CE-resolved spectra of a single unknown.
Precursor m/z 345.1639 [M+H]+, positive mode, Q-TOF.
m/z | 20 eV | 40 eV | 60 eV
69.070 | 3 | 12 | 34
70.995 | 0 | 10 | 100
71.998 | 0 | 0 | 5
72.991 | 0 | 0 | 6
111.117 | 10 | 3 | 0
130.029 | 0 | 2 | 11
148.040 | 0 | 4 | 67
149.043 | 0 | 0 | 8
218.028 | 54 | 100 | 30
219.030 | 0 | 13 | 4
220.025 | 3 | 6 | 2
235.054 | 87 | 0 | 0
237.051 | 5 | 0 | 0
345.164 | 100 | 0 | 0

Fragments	218.028 C11H8NO2S+; 69.070 C5H9+
Formula	C19H24N2O2S
Smiles	c1(-c2nc(CNC3CCCCC3(C)C)cs2)cccc(C(=O)O)c1
